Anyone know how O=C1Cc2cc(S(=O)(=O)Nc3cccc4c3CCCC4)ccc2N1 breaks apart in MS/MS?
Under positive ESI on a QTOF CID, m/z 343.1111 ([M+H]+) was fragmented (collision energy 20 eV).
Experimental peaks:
<mz>343.1109 196.0066 147.1053 146.0973 133.0520 132.0439</mz>
<intensity>0.95 0.16 1.00 0.23 0.10 0.11</intensity>
<ion>"C18H19N2O3S+" "C8H6NO3S+" "C10H13N+" "C10H12N+" "C8H7NO+" "C8H6NO+"</ion>
CCS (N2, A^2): 188.6
